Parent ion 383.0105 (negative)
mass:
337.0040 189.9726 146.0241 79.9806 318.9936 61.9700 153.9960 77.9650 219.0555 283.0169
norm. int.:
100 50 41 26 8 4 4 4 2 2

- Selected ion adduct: [M+HCOO]-
- Suggest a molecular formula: C14H11ClN2O4S
- Parent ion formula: C15H12ClN2O6S-
- Equivalents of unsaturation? 10
- Which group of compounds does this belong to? Isoindoles and derivatives / Isoindolines
- Enter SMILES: NS(=O)(=O)c1cc(C2(O)NC(=O)c3ccccc32)ccc1Cl
- Which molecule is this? chlorthalidone
- Which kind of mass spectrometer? Orbitrap ID-X, MSn scans merged into one pseudo-MS2
- Collision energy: merged NCE 15/20/40/60
